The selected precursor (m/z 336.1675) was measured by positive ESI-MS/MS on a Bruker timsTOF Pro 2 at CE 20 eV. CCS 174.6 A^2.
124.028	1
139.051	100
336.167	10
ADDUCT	[M+H]+
CANDIDATE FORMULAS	C15H21N5O4 (+2.6 ppm), C17H28Cl2FN (+5.8 ppm), C14H25NO8 (+6.6 ppm); 32 CHNOPSFCl formulas within 10 ppm
FORMULA	C15H21N5O4
FRAGMENTS	139.051 C6H7N2O2+
SMILES	CCn1cc(OC2COCC2NC(=O)c2cnn(C)c2OC)cn1
NAME	N-[(3S,4S)-4-[(1-ethyl-1H-pyrazol-4-yl)oxy]oxolan-3-yl]-5-methoxy-1-methyl-1H-pyrazole-4-carboxamide
